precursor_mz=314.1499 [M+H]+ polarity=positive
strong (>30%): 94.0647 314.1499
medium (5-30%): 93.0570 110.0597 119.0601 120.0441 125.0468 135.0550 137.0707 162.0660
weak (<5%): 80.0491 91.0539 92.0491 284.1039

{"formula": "C17H19N3O3", "fragments": "137.0707 C7H9N2O+; 94.0647 C6H8N+; 93.0570 C6H7N+", "diagnostic_ions": "91.0539 = benzyl/tropylium", "smiles": "CCOc1ccc(C=NNC(=O)c2ccc(C)nc2)cc1OC", "instrument": "Orbitrap ID-X", "collision_energy": "stepped or merged NCE 20/45/60"}
